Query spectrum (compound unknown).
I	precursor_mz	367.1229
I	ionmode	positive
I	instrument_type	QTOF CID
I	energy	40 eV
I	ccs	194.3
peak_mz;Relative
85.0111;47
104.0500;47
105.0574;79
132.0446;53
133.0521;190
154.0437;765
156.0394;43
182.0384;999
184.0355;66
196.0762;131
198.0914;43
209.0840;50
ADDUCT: [M+H]+
FORMULA: C19H18N4O2S
SMILES: O=C(CSc1nncn1C1CC1)Nc1ccc(Oc2ccccc2)cc1
